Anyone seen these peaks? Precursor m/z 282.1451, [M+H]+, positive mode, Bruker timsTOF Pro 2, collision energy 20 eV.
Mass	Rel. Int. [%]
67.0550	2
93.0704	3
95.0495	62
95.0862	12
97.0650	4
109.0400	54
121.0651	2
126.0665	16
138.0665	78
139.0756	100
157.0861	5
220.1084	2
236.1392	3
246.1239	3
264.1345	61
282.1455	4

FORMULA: C13H19N3O4
SMILES: OC(=O)C(CNC(=O)c1ccn(C)n1)C1CCOCC1
